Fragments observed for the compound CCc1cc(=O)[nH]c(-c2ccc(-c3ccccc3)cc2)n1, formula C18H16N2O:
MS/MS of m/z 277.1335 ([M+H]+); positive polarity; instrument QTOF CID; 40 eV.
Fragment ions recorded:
mz,intensity,formula
180.081,100,
98.060,25,
152.063,6,C12H8+
153.070,6,C12H9+
277.134,6,C18H17N2O+
